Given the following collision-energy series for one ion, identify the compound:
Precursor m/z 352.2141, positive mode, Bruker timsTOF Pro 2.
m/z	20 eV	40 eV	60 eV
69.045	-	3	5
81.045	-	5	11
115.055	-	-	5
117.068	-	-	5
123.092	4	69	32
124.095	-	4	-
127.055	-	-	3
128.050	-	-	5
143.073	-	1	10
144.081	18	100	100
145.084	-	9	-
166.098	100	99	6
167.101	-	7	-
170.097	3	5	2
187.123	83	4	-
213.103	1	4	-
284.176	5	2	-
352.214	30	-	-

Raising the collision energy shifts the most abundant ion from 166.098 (C8H12N3O+) to 144.081 (C10H10N+).
What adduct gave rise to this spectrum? [M+H]+. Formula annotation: C20H25N5O. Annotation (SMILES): CC(CNC(=O)N1CCCn2c(cc3ccccc32)C1)Cn1cccn1.
